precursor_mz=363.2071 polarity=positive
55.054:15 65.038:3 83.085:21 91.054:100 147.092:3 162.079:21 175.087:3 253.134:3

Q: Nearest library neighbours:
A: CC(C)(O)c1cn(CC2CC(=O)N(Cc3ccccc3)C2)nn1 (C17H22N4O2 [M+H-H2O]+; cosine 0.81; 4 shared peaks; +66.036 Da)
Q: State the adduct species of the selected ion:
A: [M+H]+
Q: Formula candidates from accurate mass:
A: C15H28ClFN6O (+0.3 ppm), C23H26N2O2 (+1.1 ppm), C17H32Cl2N4 (-1.6 ppm), C13H24F2N8O2 (+2.2 ppm), C12H29ClF2N6O2 (-2.9 ppm); 22 CHNOPSFCl formulas within 5 ppm
Q: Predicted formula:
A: C23H26N2O2
Q: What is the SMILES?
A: O=C(Nc1ccc2c(c1)CCC(=O)N2Cc1ccccc1)C1CCCCC1
Q: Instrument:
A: Orbitrap ID-X
Q: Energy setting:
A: NCE 60%
